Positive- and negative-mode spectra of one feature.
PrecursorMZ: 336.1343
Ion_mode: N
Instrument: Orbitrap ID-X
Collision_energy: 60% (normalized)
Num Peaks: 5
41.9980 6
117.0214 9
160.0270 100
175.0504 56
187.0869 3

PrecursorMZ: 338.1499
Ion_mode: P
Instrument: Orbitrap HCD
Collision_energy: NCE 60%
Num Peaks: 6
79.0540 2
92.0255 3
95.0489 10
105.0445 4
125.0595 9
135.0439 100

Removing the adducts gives 337.1416 from 336.1343 as [M-H]-, 337.1426 from 338.1499 as [M+H]+.
formula: C19H19N3O3
fragments: from the [M-H]- precursor, 187.0869 C11H11N2O-; 117.0214 C7H3NO-; 41.9980 CNO-
smiles: COc1ccc(C(=O)Nc2nnc(Cc3ccc(C)cc3C)o2)cc1
